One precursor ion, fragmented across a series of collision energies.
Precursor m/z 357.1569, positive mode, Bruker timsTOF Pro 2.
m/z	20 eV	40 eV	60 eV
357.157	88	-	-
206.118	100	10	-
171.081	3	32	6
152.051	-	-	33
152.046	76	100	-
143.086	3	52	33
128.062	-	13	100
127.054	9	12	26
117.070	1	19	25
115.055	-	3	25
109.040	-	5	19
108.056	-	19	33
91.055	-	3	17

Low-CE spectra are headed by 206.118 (C12H16NO2+); high-CE spectra are headed by 128.062 (C10H8+).
Q: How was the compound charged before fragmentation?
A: [M+H]+
Q: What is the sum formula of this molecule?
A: C18H20N4O4
Q: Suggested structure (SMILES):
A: c1(OC)nccc(NC(=O)N2CCC(c3ccccc3C(=O)O)CC2)n1
